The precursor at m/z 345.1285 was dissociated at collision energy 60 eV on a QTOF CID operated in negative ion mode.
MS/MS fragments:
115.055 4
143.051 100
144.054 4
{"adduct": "[M-H]-", "neutral_mass": "346.1351", "candidate_formulas": "C18H22N2O3S (+1.9 ppm), C9H23ClN6O6 (-2.8 ppm), C10H18F4N6O3 (-5.4 ppm), C12H25Cl2FN4O2 (+5.5 ppm); 78 CHNOPSFCl formulas within 10 ppm", "formula": "C18H22N2O3S", "smiles": "O=S(=O)(NCCOc1cccc2ccccc12)N1CC2CCC1C2"}
